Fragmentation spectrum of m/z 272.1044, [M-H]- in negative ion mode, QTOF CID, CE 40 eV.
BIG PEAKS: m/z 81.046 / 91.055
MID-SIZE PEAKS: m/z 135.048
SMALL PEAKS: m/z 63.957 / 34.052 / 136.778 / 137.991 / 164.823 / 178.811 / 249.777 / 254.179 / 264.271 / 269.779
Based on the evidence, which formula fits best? C14H15N3O3. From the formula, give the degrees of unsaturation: 9. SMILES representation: Cn1nccc1C(=O)NCCc1ccc(C(=O)O)cc1.
